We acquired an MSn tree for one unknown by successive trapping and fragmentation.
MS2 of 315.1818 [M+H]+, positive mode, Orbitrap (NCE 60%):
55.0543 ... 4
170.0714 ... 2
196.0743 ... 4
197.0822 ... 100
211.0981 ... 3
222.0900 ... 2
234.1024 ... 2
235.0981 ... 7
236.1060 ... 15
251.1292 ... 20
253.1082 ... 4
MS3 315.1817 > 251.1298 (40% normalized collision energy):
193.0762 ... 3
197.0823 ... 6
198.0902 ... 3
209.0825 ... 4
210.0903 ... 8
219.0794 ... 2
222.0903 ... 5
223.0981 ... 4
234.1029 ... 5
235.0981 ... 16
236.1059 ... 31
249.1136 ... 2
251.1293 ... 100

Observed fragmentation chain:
C17H23N4O2+ -(C2H8O2)-> C15H15N4+
FORMULA: C17H22N4O2
SMILES: CCOCc1nc2c(N)nc3ccccc3c2n1CC(C)(C)O
